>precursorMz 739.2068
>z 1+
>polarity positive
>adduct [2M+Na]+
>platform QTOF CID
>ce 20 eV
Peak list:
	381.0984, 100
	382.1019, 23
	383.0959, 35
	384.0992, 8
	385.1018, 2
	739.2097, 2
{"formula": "C19H19ClN2O3"}
